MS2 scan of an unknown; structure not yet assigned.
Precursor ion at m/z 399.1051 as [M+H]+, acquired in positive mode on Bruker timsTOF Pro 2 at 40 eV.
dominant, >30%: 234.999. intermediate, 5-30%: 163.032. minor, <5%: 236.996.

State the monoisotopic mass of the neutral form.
398.0968
For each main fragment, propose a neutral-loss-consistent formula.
234.999 C12H8ClOS+
Composition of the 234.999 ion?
C12H8ClOS+
Formula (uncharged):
C20H19ClN4OS
What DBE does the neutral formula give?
13
Predicted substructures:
amide, benzene ring, piperazine, thiophene, pyrimidine, aryl chloride
In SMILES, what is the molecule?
Clc1cccc(-c2sc(C(=O)N3CCN(c4ncccn4)CC3)cc2C)c1
